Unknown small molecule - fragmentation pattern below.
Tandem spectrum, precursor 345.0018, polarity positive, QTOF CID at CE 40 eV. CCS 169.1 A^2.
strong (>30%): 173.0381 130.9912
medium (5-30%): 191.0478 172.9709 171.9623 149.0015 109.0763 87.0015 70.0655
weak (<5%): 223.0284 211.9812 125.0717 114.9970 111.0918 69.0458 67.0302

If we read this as [M+H]+, the neutral should be 345.0018 - 1.0073 = 343.9945 Da.
Elemental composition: C11H13BrN4O2S, +0.8 ppm, RDBE 7.
Working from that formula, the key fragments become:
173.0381 C6H9N2O2S+, loss of C5H5BrN2
172.9709 C5H6BrN2+, loss of C6H8N2O2S
171.9623 C5H5BrN2+, loss of C6H9N2O2S
130.9912 C3H3N2O2S+, loss of C8H11BrN2
114.9970 C3H3N2OS+, loss of C8H11BrN2O
109.0763 C6H9N2+, loss of C5H5BrN2O2S
87.0015 C2H3N2S+, loss of C9H11BrN2O2
Possible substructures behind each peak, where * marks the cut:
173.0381 *S(=O)(=O)c1cn(C(C)C)cn1
172.9709 *Nc1cc(Br)ccn1
171.9623 *Nc1cc(Br)ccn1
130.9912 *n1cnc(S(*)(=O)=O)c1
Answer: C11H13BrN4O2S, CC(C)n1cnc(S(=O)(=O)Nc2cc(Br)ccn2)c1
